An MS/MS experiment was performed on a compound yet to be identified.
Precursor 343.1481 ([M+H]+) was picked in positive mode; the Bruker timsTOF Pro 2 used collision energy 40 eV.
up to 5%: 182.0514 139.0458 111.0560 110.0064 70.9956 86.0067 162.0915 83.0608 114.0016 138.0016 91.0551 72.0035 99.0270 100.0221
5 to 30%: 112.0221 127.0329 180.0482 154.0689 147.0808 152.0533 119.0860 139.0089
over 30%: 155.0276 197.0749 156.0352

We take [M+H]+, so the intact neutral weighs 343.1481 - 1.0073 = 342.1408 Da.
Accurate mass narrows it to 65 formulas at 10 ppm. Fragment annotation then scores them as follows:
C16H23FN2O3S -1.5 ppm, 97%
C19H22N2O2S +1.8 ppm, 97%
C9H20F2N8O2S +3.0 ppm, 93%
C12H19FN8OS +6.3 ppm, 97%
Coverage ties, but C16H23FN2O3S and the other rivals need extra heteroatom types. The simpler C19H22N2O2S is right (+1.8 ppm; RDBE 10).
With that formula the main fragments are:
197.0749 C9H13N2OS+, loss of C10H10O
180.0482 C9H10NOS+, loss of C10H13NO
156.0352 C6H8N2OS+, loss of C13H15O
155.0276 C6H7N2OS+, loss of C13H16O
154.0689 C8H12NS+, loss of C11H11NO2
127.0329 C5H7N2S+, loss of C14H16O2
112.0221 C5H6NS+, loss of C14H17NO2
Conclusion: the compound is C(=O)(NC1CCOc2c(C)cccc21)c1sc(CC2CC2)nc1C, formula C19H22N2O2S.
